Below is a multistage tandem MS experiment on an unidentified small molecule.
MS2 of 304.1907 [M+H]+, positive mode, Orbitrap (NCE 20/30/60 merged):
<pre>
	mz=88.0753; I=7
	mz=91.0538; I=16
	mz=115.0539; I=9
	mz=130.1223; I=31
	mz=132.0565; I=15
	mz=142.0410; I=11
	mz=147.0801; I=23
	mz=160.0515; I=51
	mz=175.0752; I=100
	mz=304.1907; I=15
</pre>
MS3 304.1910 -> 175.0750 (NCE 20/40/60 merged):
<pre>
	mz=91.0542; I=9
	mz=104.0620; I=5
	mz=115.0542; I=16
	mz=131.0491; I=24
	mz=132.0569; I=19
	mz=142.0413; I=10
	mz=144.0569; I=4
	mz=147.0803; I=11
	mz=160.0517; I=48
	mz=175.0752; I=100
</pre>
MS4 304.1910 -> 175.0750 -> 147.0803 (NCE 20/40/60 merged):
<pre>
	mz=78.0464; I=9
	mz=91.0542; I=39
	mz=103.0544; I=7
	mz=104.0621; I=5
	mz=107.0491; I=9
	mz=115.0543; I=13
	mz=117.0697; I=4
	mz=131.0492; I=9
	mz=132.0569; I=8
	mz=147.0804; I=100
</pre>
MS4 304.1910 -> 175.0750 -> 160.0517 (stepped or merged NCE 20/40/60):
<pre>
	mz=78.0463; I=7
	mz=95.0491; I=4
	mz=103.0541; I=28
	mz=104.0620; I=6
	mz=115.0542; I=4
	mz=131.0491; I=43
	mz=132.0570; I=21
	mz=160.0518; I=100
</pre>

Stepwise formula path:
C18H26NO3+ -(C7H15NO)-> C11H11O2+ -(CO)-> C10H11O+
C18H26NO3+ -(C7H15NO)-> C11H11O2+ -(CH3)-> C10H8O2+
{"formula": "C18H25NO3", "smiles": "COc1ccc(C2CC2C(=O)N2CCC(C)OC(C)C2)cc1"}
